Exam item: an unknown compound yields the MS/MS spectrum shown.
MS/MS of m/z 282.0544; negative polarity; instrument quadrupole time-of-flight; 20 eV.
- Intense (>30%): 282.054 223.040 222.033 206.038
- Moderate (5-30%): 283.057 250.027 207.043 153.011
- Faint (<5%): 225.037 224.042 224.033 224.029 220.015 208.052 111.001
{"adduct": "[M-H]-", "formula": "C13H14ClNO4", "smiles": "COC(=O)C1(NC(=O)c2ccc(Cl)cc2)CCOC1"}
